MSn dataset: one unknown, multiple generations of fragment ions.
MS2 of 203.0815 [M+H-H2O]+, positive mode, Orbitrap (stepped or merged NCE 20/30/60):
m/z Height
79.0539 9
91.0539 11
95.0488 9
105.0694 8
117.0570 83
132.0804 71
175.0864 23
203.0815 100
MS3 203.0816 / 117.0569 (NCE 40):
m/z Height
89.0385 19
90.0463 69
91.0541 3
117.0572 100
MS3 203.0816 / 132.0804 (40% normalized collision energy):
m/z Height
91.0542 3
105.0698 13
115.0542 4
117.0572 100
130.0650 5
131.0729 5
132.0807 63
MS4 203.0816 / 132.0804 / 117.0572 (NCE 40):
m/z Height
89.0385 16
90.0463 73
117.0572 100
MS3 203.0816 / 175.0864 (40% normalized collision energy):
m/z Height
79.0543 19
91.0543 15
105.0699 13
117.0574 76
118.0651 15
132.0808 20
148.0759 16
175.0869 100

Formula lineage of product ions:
C11H11N2O2+, minus C3H4NO2 gives C8H7N+
C11H11N2O2+, minus C2HNO2 gives C9H10N+, minus CH3 gives C8H7N+
C11H11N2O2+, minus CO gives C10H11N2O+
formula	C11H12N2O3
smiles	Cc1c(C(=O)O)cccc1N1CCNC1=O
